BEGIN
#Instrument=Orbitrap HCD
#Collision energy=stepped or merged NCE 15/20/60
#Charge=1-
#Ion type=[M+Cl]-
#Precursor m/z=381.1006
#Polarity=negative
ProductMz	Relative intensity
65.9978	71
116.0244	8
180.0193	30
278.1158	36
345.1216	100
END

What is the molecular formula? C16H19ClN6O. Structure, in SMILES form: n1c(Cl)nc2[nH]ccc2c1N(C)C1CN(C(=O)CC#N)CCC1C.
